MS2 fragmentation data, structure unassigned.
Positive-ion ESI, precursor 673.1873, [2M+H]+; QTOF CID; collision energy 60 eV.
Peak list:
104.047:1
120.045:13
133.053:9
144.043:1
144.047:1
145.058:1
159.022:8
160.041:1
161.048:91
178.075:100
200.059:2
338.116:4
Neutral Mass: 336.0892
Precursor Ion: C28H33N8O8S2+
Fragments: 159.022 C5H7N2O2S+; 120.045 C7H6NO+
Formula: C14H16N4O4S
Rdbe: 9
Groups: amide; aniline nitrogen; sulfonamide; benzene ring; pyrazole
Smiles: Cc1n[nH]c(C)c1S(=O)(=O)N1CC(C(N)=O)Oc2ccccc21
